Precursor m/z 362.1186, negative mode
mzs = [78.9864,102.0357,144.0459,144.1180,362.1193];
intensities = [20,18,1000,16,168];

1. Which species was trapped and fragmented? [M-H]-
2. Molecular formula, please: C17H21N3O4S
3. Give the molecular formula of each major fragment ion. 144.0459 C9H6NO-
4. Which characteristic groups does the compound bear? amide; sulfonamide; benzene ring; piperidine
5. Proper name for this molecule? N-{[1-(5-phenyl-1,2-oxazole-3-carbonyl)piperidin-2-yl]methyl}methanesulfonamide
6. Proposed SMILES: CS(=O)(=O)NCC1CCCCN1C(=O)c1cc(-c2ccccc2)on1
7. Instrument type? Bruker timsTOF Pro 2
8. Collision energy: 20 eV
9. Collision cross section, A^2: 186.1
